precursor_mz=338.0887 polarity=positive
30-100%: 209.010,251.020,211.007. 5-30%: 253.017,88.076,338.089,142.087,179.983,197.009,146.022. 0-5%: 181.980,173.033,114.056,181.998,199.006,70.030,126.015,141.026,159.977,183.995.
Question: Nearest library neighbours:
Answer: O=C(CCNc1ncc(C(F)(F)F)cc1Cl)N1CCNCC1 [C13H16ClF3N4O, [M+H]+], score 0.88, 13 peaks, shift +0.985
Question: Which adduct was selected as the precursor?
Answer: [M+H]+
Question: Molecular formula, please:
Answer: C13H15ClF3N3O2
Question: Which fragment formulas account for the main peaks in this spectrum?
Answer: 251.020 C9H7ClF3N2O+; 209.010 C7H5ClF3N2+; 88.076 C4H10NO+
Question: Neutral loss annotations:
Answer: C4H9NO (morpholine) to 251.020
Question: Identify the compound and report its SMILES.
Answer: O=C(CCNc1ncc(C(F)(F)F)cc1Cl)N1CCOCC1
Question: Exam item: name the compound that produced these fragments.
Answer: 3-{[3-chloro-5-(trifluoromethyl)pyridin-2-yl]amino}-1-(morpholin-4-yl)propan-1-one
Question: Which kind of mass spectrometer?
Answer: Bruker timsTOF Pro 2
Question: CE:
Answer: stepped 20/40/60 eV
Question: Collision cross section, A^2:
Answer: 172.9
